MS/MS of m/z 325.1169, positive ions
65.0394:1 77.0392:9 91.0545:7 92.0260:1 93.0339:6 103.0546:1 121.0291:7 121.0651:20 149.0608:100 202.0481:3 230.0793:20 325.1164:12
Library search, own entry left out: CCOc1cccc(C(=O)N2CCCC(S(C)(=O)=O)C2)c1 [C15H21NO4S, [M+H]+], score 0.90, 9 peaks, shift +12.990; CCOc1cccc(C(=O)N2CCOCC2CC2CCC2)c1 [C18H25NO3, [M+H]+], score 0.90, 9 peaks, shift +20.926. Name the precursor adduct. [M+H]+. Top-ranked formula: C16H15F3N2O2. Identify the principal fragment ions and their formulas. 230.0793 C11H11F3NO+; 149.0608 C9H9O2+; 121.0651 C8H9O+; 121.0291 C7H5O2+; 91.0545 C7H7+. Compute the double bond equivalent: 9. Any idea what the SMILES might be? CCOc1cccc(C(=O)N(CC(F)(F)F)c2ccccn2)c1. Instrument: Bruker timsTOF Pro 2. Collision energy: stepped 20/40/60 eV.
